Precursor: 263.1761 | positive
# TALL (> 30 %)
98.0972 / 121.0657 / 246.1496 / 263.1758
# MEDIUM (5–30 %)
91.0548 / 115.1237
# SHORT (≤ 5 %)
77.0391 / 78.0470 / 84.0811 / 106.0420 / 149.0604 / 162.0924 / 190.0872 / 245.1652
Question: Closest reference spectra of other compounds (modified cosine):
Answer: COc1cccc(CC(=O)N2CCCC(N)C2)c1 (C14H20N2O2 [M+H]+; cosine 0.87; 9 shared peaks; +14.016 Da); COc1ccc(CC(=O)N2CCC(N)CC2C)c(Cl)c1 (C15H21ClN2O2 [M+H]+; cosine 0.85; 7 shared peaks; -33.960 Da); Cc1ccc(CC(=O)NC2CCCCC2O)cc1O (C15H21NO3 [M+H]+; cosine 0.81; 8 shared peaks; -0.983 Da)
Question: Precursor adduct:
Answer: [M+H]+
Question: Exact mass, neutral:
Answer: 262.1681
Question: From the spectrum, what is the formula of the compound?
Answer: C15H22N2O2
Question: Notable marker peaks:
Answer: 91.0548 = benzyl/tropylium, 84.0811 = tetrahydropyridinium (piperidine type), 77.0391 = phenyl
Question: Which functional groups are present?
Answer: amide, methoxy, primary amine, benzene ring, piperidine
Question: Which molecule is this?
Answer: 1-[3-(aminomethyl)piperidin-1-yl]-2-(3-methoxyphenyl)ethan-1-one
Question: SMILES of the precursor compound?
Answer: COc1cccc(CC(=O)N2CCCC(CN)C2)c1
Question: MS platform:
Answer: Bruker timsTOF Pro 2
Question: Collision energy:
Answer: 20/40/60 eV combined
